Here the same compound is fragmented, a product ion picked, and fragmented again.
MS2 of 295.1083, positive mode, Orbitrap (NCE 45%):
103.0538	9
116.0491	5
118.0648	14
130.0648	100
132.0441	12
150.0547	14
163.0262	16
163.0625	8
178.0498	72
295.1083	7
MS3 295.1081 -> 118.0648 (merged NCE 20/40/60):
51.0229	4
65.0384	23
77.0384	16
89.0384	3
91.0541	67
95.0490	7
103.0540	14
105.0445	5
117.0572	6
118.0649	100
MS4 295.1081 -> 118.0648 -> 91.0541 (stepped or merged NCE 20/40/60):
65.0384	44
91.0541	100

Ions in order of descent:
C17H15N2O3+ -(C9H7NO3)-> C8H8N+ -(CHN)-> C7H7+
adduct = [M+H]+
formula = C17H14N2O3
smiles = COc1cc2c(cc1O)N=CC1Cc3ccccc3N1C2=O
